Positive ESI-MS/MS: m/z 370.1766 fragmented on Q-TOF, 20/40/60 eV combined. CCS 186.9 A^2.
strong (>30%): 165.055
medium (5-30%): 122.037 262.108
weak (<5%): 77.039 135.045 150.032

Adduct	[M+H]+
Formula	C20H23N3O4
Smiles	COc1ccc(C(=O)N2CCCC2C(=O)NCc2cccnc2)c(OC)c1
Name	1-(2,4-dimethoxybenzoyl)-N-[(pyridin-3-yl)methyl]pyrrolidine-2-carboxamide
